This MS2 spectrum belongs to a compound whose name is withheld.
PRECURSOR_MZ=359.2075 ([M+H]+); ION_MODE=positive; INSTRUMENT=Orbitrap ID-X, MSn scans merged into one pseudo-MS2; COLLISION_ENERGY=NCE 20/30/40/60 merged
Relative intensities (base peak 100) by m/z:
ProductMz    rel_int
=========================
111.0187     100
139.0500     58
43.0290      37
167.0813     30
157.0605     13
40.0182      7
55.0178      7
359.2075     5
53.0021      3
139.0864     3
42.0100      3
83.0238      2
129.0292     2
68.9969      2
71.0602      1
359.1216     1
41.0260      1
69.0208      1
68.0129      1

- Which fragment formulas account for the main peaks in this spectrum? 167.0813 C8H11N2O2+, 139.0500 C6H7N2O2+, 55.0178 C3H3O+, 53.0021 C3HO+, 40.0182 C2H2N+
- Neutral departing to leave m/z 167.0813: C11H16N2O
- Neutral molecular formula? C19H26N4O3
- Molecular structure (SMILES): CCOc1nn(CC)cc1C(=O)N1CCN(c2ccccc2OC)CC1
